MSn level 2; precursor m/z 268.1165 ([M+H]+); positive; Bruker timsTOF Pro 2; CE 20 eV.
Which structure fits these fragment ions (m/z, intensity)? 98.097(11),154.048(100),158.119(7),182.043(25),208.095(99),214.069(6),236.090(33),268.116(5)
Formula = C11H16F3NO3
Smiles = COC(=O)C(C)N(C(=O)CC(F)(F)F)C1CCC1
Name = methyl 2-(N-cyclobutyl-3,3,3-trifluoropropanamido)propanoate
